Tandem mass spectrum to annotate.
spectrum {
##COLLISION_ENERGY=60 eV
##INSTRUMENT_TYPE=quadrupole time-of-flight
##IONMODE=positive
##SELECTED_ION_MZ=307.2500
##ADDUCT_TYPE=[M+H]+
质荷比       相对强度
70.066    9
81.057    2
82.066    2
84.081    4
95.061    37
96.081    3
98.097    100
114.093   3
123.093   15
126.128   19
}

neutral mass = 306.2420
precursor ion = C17H31N4O+
fragments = 126.128 C8H16N+, 98.097 C6H12N+, 95.061 C5H7N2+
formula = C17H30N4O
rdbe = 5
groups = tertiary amine; piperidine; morpholine; pyrazole
smiles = Cn1cc(C2(C)CN(CCCN3CCCCC3)CCO2)cn1
name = 2-methyl-2-(1-methyl-1H-pyrazol-4-yl)-4-[3-(piperidin-1-yl)propyl]morpholine
